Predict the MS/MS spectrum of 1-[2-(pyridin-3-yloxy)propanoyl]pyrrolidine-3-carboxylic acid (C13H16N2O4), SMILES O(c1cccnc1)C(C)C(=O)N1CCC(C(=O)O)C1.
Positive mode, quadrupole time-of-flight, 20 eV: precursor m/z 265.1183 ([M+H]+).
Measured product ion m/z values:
Big peaks (30-100%): m/z 265.1184 96.0446
Mid-size peaks (5-30%): m/z 170.0818 152.0716 150.0553 142.0863 116.0709
Small peaks (0-5%): m/z 114.0547 98.0607
Ion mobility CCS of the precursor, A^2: 156.2
